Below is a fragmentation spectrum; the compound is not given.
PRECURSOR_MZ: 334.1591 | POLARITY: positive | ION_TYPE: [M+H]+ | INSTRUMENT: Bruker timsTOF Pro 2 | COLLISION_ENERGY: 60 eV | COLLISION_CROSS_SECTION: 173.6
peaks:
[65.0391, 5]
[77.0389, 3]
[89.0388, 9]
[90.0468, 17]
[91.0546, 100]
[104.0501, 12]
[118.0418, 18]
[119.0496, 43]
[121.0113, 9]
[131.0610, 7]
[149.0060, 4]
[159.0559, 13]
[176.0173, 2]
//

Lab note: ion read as [M+H]+, so M = 334.1591 - 1.0073 = 333.1518 Da.
47 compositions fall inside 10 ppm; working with C17H23N3O2S (+2.2 ppm; RDBE 8).
Assigned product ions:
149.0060 C8H5OS+, loss of C9H19N3O
121.0113 C7H5S+, loss of C10H19N3O2
119.0496 C8H7O+, loss of C9H17N3OS
104.0501 C7H6N+, loss of C10H18N2O2S
91.0546 C7H7+, loss of C10H17N3O2S; benzyl/tropylium
90.0468 C7H6+, loss of C10H18N3O2S
89.0388 C7H5+, loss of C10H19N3O2S
Fragment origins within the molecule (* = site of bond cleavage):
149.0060 *SCc1cccc(C(*)=O)c1
121.0113 *SCc1cccc(*)c1
119.0496 *Cc1cccc(C(*)=O)c1
91.0546 *Cc1cccc(*)c1
So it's CN(C)C(=O)c1cccc(CSCc2nc(C(C)(C)C)no2)c1, which fits C17H23N3O2S.
